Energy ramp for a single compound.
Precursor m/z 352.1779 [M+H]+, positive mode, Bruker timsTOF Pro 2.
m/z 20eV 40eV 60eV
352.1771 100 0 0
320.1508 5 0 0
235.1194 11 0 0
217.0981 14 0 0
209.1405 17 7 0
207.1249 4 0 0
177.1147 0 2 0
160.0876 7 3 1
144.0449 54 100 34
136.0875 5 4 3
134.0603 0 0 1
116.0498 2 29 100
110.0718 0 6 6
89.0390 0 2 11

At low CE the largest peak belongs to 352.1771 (C19H22N5O2+); by high CE, 116.0498 (C8H6N+) is largest.
Question: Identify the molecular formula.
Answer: C19H21N5O2
Question: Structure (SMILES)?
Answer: COC1CC(c2nc(C3CC3)n[nH]2)N(C(=O)c2cccc3cc[nH]c23)C1
Question: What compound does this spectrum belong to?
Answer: 7-[(2S,4R)-2-(3-cyclopropyl-1H-1,2,4-triazol-5-yl)-4-methoxypyrrolidine-1-carbonyl]-1H-indole
